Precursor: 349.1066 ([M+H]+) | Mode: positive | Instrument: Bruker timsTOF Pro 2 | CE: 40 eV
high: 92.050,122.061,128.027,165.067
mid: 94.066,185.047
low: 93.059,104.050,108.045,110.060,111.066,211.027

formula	C16H17ClN4O3
groups	amide; methoxy; urea; benzene ring; pyridine; aryl chloride
smiles	COc1ncccc1CNC(=O)NCC(=O)Nc1ccc(Cl)cc1
name	N-(4-chlorophenyl)-2-({[(2-methoxypyridin-3-yl)methyl]carbamoyl}amino)acetamide
